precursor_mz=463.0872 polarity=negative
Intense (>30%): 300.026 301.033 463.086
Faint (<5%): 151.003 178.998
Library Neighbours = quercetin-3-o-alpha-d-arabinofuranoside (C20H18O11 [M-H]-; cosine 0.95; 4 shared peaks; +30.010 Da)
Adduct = [M-H]-
Formula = C21H20O12
Fragments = 301.033 C15H9O7-, 300.026 C15H8O7-
Class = Phenylpropanoids and polyketides > Flavonoids > Flavonoid glycosides
Np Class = Shikimates and Phenylpropanoids > Flavonoids > Flavonols
Smiles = O=c1c(OC2OC(CO)C(O)C(O)C2O)c(-c2ccc(O)c(O)c2)oc2cc(O)cc(O)c12
Reported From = Hypericum perforatum, Malus pumila, Malus domestica, Crataegus monogyna and others
Instrument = Orbitrap ID-X
Collision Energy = 20% (normalized)
